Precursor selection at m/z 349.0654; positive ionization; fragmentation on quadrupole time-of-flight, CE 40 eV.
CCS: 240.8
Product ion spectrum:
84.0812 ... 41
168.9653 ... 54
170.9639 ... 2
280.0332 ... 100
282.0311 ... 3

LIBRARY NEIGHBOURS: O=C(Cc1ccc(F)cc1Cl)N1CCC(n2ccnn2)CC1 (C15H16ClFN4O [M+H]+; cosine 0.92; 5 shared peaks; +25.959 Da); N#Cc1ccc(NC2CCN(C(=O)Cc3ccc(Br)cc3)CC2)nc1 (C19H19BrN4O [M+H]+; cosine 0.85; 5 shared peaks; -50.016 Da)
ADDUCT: [M+H]+
NEUTRAL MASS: 348.0586
FORMULA: C15H17BrN4O
FRAGMENTS: 280.0332 C13H15BrNO+; 168.9653 C7H6Br+; 84.0812 C5H10N+
NAME: 2-(2-bromophenyl)-1-[(2S)-2-[(1H-1,2,3-triazol-1-yl)methyl]pyrrolidin-1-yl]ethan-1-one
SMILES: O=C(Cc1ccccc1Br)N1CCCC1Cn1ccnn1
